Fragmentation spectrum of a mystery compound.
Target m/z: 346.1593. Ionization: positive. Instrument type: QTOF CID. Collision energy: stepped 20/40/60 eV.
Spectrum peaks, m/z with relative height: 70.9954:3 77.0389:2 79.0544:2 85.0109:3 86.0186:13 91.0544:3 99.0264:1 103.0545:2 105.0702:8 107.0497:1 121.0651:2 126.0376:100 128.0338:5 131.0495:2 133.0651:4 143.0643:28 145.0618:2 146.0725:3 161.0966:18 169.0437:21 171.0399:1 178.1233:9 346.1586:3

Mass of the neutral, [M+H]+ basis: 346.1593 - 1.0073 = 345.1520 Da
Mass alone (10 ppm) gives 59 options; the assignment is C18H23N3O2S, error +2.7 ppm, RDBE 9.
Going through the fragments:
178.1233 C11H16NO+, loss of C7H8N2OS
169.0437 C7H9N2OS+, loss of C11H15NO
161.0966 C11H13O+, loss of C7H11N3OS
143.0643 C6H11N2S+, loss of C12H13NO2
126.0376 C6H8NS+, loss of C12H16N2O2
For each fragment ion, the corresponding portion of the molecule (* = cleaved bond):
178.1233 *NCC1(c2ccccc2OC)CC1
169.0437 *C(=O)NCc1nc(C)c(C)s1
161.0966 *CC1(c2ccccc2OC)CC1
143.0643 *NCc1nc(C)c(C)s1
This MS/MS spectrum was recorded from COc1ccccc1C1(CNC(=O)NCc2nc(C)c(C)s2)CC1, which has the formula C18H23N3O2S.
